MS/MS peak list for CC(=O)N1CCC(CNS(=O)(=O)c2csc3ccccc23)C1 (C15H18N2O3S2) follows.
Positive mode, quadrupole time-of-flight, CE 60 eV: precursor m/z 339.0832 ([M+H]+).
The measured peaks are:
>30% | 89.0395 121.0113 133.0117 [C8H5S+] 149.0065
5-30% | 82.0660 [C5H8N+] 84.0817 [C5H10N+]
<5% | 77.0397 [C6H5+] 112.0766 [C6H10NO+] 180.9784 [C8H5OS2+] 196.9735 [C8H5O2S2+]
Collision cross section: 175.1
